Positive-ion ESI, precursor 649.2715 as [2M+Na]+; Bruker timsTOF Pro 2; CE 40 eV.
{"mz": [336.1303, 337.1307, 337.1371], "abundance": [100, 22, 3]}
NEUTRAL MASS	313.1402
FORMULA	C15H18F3N3O
